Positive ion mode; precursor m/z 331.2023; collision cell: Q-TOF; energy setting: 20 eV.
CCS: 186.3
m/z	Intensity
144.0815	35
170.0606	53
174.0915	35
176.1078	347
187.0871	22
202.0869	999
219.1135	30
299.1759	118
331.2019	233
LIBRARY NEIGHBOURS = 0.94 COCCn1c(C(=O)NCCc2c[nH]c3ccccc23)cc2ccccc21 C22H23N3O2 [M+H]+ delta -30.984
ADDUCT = [M+H]+
FORMULA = C19H26N2O3
NEUTRAL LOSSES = CH4O (methanol) to 299.1759
RDBE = 8
GROUPS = amide, methoxy, benzene ring, indole
SMILES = COCCn1c(C(=O)NC2CC(C)OC(C)C2)cc2ccccc21
